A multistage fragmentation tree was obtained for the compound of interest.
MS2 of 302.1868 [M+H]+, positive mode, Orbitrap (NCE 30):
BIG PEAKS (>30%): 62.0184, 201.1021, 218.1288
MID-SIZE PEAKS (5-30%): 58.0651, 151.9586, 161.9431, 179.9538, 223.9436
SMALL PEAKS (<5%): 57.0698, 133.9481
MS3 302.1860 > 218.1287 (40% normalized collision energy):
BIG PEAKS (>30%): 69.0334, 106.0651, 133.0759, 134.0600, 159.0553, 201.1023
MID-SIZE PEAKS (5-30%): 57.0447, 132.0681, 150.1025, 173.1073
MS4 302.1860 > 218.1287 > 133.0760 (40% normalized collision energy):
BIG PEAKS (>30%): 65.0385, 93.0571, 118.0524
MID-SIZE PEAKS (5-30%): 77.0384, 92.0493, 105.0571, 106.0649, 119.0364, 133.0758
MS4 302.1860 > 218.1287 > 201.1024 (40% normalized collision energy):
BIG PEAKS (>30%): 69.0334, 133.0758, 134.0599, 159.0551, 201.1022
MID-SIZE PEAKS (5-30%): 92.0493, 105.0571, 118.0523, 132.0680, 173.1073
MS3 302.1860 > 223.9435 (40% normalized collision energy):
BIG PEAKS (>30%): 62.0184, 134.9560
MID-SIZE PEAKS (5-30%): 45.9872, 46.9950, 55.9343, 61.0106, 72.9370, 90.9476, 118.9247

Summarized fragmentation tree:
C17H24N3O2+ -(C5H8O)-> C12H16N3O+ -(C4H7NO)-> C8H9N2+
C17H24N3O2+ -(C5H8O)-> C12H16N3O+ -(H3N)-> C12H13N2O+
{"formula": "C17H23N3O2", "smiles": "CCCCC(=O)NN=C(C)c1cccc(NC(=O)C2CC2)c1"}
